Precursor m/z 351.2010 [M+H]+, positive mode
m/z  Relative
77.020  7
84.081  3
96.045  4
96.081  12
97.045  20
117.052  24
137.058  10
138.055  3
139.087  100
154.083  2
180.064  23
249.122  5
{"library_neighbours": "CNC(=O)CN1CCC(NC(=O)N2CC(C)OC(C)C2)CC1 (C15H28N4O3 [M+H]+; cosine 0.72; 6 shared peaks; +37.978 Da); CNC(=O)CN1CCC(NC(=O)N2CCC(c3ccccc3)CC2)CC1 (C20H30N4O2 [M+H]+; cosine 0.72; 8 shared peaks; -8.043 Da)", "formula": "C15H25F3N4O2", "diagnostic_ions": "84.081 = tetrahydropyridinium (piperidine type)", "name": "N-{1-[(methylcarbamoyl)methyl]piperidin-4-yl}-3-(trifluoromethyl)piperidine-1-carboxamide", "smiles": "CNC(=O)CN1CCC(NC(=O)N2CCCC(C(F)(F)F)C2)CC1", "instrument": "Bruker timsTOF Pro 2", "collision_energy": "60 eV", "ccs": "179.8"}
